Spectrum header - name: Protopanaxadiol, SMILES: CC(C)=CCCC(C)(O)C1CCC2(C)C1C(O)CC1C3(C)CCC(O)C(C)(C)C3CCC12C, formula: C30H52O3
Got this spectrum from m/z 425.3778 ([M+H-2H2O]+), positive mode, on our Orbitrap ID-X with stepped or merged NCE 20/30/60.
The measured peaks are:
strong (>30%): 425.3777 [C30H49O+] 109.1009 [C8H13+] 107.0852 [C8H11+] 95.0852 [C7H11+]
medium (5-30%): 217.1952 [C16H25+] 123.1166 [C9H15+] 121.1008 [C9H13+] 81.0695 [C6H9+]
